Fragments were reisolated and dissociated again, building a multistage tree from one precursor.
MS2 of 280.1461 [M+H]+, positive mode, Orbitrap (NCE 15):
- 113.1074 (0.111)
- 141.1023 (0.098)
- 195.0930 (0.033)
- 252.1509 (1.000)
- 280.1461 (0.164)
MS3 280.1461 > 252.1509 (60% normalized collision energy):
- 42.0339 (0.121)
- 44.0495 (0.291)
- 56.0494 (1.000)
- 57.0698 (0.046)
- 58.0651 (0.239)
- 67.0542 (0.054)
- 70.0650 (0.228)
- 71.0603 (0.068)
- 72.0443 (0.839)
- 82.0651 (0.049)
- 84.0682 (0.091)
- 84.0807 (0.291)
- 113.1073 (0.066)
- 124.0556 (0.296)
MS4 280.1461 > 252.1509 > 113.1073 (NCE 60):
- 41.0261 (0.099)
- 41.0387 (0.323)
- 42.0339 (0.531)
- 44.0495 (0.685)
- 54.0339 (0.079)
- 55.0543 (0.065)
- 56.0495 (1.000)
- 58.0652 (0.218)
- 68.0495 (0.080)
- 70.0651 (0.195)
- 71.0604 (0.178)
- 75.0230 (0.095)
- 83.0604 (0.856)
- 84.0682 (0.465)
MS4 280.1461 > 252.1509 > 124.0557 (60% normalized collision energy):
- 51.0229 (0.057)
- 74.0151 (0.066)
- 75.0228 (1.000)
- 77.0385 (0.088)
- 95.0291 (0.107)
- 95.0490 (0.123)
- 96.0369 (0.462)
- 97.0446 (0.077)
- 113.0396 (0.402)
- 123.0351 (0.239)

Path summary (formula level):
C14H19FN3O2+ -(CO)-> C13H19FN3O+ -(C7H6FNO)-> C6H13N2+
C14H19FN3O2+ -(CO)-> C13H19FN3O+ -(C6H12N2O)-> C7H7FN+
Candidate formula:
C14H18FN3O2
Proposed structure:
CCC1C(=O)NCCN1CC(=O)Nc1cccc(F)c1
